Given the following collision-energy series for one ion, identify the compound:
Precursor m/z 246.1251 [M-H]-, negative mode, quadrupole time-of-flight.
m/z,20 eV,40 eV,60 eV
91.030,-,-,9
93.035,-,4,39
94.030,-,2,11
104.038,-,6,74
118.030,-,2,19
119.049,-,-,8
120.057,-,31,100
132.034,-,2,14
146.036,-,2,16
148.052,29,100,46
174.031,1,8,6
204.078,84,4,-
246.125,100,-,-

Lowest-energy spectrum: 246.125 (C13H16N3O2-) on top. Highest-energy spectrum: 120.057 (C6H6N3-) on top.
FRAGMENTS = 204.078 C10H10N3O2-, 148.052 C7H6N3O-, 146.036 C7H4N3O-, 132.034 C7H4N2O-, 120.057 C6H6N3-, 118.030 C7H4NO-, 104.038 C6H4N2-
FORMULA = C13H17N3O2
NAME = N-[3-(furan-2-yl)-1-(propan-2-yl)-1H-pyrazol-5-yl]propanamide
SMILES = CCC(=O)Nc1cc(-c2ccco2)nn1C(C)C
